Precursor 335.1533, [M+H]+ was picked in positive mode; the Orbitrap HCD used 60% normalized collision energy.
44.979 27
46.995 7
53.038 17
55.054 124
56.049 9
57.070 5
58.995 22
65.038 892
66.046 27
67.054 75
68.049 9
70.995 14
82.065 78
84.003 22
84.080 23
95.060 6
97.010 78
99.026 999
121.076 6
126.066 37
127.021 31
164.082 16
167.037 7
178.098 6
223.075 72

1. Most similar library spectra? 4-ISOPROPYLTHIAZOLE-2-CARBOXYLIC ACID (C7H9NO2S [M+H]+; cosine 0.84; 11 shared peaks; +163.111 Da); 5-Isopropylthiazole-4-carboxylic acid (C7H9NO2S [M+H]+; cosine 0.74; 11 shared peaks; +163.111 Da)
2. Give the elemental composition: C16H22N4O2S
3. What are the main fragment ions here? 99.026 C5H7S+, 97.010 C5H5S+, 82.065 C5H8N+, 65.038 C5H5+, 55.054 C4H7+
4. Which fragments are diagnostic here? 84.080 = tetrahydropyridinium (piperidine type)
5. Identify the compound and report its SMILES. O=C(N1CCC(n2nc(C3CC3)[nH]c2=O)CC1)C12CSC(C1)C2
